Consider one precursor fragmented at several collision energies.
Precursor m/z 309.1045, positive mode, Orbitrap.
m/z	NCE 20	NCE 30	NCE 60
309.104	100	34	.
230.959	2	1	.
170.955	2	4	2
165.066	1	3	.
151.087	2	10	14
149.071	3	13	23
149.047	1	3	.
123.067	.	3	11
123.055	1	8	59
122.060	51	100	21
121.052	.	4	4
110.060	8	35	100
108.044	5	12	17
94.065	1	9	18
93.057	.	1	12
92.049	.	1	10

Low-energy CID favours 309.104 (C15H15F2N2O3+), whereas high-energy CID favours 110.060 (C6H8NO+).
Adduct	[M+H]+
Fragments	151.087 C8H11N2O+; 149.071 C8H9N2O+; 123.067 C7H9NO+; 123.055 C6H7N2O+; 122.060 C7H8NO+; 110.060 C6H8NO+; 108.044 C6H6NO+; 94.065 C6H8N+
Formula	C15H14F2N2O3
Smiles	COc1ncccc1CNC(=O)COc1ccc(F)c(F)c1
Name	2-(3,4-DIFLUOROPHENOXY)-N-[(2-METHOXYPYRIDIN-3-YL)METHYL]ACETAMIDE
